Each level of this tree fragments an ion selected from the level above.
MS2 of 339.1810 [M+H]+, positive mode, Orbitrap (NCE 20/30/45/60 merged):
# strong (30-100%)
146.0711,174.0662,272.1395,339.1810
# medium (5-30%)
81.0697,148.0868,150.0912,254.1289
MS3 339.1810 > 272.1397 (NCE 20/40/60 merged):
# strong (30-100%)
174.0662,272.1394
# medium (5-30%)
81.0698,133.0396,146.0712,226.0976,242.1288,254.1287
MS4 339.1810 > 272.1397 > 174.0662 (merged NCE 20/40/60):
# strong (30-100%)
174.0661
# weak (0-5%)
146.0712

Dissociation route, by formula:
C19H23N4O2+ -(C4H5N)-> C15H18N3O2+ -(C6H10O)-> C9H8N3O+
Give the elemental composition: C19H22N4O2. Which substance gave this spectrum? N-(2-methyl-1H-benzimidazol-6-yl)-2-[4-(1H-pyrrol-1-yl)tetrahydro-2H-pyran-4-yl]acetamide. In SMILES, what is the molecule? n1c(C)[nH]c2cc(NC(=O)CC3(n4cccc4)CCOCC3)ccc12.
